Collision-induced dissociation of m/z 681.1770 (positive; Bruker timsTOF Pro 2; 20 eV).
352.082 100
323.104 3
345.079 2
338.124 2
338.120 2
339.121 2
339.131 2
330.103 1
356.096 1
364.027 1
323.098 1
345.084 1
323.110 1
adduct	[2M+Na]+
neutral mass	329.0933
formula	C14H19NO6S
